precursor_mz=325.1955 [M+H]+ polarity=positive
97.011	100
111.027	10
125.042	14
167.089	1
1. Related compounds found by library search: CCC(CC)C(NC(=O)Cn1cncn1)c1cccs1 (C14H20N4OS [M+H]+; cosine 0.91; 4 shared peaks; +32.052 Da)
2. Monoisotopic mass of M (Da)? 324.1871
3. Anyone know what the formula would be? C17H28N2O2S
4. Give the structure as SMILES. CCC(CC)C(NC(=O)N1CC(C(C)(C)O)C1)c1cccs1
5. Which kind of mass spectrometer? Bruker timsTOF Pro 2
6. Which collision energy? 40 eV
